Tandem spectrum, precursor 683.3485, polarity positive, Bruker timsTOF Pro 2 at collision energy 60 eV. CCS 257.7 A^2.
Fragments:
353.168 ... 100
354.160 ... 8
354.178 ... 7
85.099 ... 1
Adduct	[2M+Na]+
Neutral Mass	330.1804
Precursor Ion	C32H44N12NaO4+
Formula	C16H22N6O2
Smiles	c1cn(C)c(C2OCCC2CNC(=O)c2cc(C)nc(NC)n2)n1
Name	6-methyl-N-{[(2R,3S)-2-(1-methyl-1H-imidazol-2-yl)oxolan-3-yl]methyl}-2-(methylamino)pyrimidine-4-carboxamide
